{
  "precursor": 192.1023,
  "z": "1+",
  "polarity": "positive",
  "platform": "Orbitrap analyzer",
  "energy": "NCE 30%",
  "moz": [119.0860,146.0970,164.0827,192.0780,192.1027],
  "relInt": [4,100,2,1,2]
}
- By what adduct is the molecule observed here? [M+H]+
- Mass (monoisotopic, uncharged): 191.0946
- Composition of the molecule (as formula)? C11H13NO2
- Which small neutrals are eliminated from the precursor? CH2O2 (formic acid (or H2O + CO)) to 146.0970
- Unsaturation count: 6
- Propose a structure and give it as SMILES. Cc1cccc2c1CCNC2C(=O)O
- Compound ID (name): 5-methyl-1,2,3,4-tetrahydroisoquinoline-1-carboxylic acid
